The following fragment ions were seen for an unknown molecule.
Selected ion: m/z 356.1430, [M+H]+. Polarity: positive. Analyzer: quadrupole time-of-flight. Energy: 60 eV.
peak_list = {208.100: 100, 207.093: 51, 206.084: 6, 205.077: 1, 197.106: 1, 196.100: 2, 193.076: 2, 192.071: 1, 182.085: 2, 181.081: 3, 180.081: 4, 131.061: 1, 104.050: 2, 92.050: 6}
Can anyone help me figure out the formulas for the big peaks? 208.100 C14H12N2+, 207.093 C14H11N2+, 206.084 C14H10N2+. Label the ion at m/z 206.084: C14H10N2+. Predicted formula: C19H21N3O2S. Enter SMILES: S(=O)(=O)(c1ccc(-c2cn3cccc(C)c3n2)cc1)N1CCCCC1.
